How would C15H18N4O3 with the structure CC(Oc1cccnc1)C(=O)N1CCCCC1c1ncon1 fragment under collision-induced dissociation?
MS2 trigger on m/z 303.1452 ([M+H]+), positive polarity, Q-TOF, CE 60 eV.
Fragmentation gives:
Large [30-100%]	96.045 [C5H6NO+] / 82.066 [C5H8N+]
Medium [5-30%]	110.097 [C7H12N+] / 96.056 [C4H6N3+] / 84.081 [C5H10N+] / 80.050 [C5H6N+] / 78.034 [C5H4N+]
Small [0-5%]	138.079 [C7H10N2O+] / 137.071 [C7H9N2O+] / 124.051 [C5H6N3O+] / 94.066 [C6H8N+]
CCS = 165.9
